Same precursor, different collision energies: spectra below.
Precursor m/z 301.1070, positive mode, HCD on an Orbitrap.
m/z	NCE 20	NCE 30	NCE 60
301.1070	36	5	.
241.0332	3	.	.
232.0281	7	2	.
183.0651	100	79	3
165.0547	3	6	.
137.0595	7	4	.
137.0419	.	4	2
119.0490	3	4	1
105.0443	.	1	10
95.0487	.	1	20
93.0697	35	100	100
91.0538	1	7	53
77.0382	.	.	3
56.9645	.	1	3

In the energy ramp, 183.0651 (C9H11O4+) starts as the base peak and 93.0697 (C7H9+) ends as it.
Question: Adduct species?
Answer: [M+H]+
Question: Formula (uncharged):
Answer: C17H16O5
Question: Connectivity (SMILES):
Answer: O=C(COC(=O)C1C2CC3OC(=O)C1C3C2)c1ccccc1
